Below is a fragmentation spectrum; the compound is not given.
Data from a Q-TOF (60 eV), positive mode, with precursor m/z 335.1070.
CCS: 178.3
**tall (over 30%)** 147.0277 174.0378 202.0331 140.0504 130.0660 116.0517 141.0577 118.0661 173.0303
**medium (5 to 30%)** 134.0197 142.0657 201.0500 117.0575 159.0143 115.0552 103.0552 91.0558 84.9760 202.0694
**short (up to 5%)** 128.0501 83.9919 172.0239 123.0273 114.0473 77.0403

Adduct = [M+H]+
Neutral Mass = 334.0987
Precursor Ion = C16H19N2O4S+
Formula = C16H18N2O4S
Smiles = COCC(C)(NC(=O)c1csc(-c2ccccc2C)n1)C(=O)O
